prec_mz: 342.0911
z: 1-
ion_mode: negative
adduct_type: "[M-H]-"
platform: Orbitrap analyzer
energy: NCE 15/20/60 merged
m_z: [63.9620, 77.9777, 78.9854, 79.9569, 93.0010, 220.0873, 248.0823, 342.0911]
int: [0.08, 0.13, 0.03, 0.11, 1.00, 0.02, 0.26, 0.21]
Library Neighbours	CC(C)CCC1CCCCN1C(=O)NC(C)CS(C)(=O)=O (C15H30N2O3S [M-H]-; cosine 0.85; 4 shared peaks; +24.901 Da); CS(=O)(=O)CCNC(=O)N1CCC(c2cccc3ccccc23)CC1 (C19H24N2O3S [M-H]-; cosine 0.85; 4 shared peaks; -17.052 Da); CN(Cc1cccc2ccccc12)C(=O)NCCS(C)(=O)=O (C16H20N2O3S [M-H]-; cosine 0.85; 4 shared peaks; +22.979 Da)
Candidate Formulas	C17H17N3O3S (-2.0 ppm), C17H14F5NO (-3.4 ppm), C17H14FN3O4 (+4.5 ppm); 43 CHNOPSFCl formulas within 5 ppm
Formula	C17H17N3O3S
Groups	amide; sulfone; benzene ring; imidazole
Smiles	CS(=O)(=O)CC(=O)NCc1ccc(-n2cnc3ccccc32)cc1
